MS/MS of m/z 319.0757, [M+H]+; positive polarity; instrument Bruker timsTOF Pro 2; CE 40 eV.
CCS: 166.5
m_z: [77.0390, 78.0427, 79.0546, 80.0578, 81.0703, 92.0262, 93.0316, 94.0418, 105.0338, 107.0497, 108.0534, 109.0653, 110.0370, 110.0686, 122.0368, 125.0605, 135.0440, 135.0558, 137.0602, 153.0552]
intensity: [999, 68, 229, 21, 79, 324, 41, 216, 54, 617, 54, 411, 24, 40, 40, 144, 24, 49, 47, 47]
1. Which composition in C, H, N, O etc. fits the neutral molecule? C15H14N2O4S
2. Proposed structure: O(C)c1ccc(OC)cc1S(=O)(=O)n1cnc2ccccc21
